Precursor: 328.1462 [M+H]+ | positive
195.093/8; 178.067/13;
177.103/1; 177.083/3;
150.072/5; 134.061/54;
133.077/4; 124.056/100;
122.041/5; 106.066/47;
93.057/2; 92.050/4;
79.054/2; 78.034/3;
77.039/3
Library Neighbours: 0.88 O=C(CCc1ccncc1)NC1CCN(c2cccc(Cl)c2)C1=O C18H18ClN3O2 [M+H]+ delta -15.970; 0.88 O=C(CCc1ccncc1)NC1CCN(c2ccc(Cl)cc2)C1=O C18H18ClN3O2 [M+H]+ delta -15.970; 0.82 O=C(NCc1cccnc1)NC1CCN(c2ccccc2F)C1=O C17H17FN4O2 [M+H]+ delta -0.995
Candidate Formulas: C9H20F2N7O2P (+1.6 ppm), C18H18FN3O2 (+1.9 ppm), C14H24ClF2NO3 (-7.2 ppm), C9H22ClN7O4 (-10.0 ppm); 42 CHNOPSFCl formulas within 10 ppm
Formula: C18H18FN3O2
Precursor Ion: C18H19FN3O2+
Smiles: O=C(CCc1cccnc1)NC1CCN(c2ccccc2F)C1=O
Instrument: Bruker timsTOF Pro 2
Collision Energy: 40 eV
Ccs: 171.0
